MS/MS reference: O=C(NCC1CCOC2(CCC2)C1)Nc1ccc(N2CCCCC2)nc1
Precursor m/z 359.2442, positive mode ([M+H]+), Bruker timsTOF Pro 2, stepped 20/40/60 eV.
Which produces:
low abundance, 0-5%: 178.135 174.067 136.051. less abundant, 5-30%: 202.098 148.051. abundant, 30-100%: 359.246 204.114.
CCS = 204.4
